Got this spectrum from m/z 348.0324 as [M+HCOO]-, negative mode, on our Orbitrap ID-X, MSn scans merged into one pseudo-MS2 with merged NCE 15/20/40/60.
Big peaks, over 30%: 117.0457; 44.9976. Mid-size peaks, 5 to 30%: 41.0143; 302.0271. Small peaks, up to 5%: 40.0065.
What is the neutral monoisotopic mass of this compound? 303.0345
Proposed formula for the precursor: C14H11ClN5O2S-
Peak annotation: 302.0271 C13H9ClN5S-
The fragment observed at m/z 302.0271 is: C13H9ClN5S-
What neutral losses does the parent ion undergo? CH2O2 (formic acid from the adduct) to 302.0271
What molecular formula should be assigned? C13H10ClN5S
How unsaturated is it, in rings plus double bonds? 11
Substructures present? aniline nitrogen, benzene ring, aryl chloride
Enter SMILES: Nc1ccc(Sc2nnnn2-c2ccccc2)c(Cl)c1
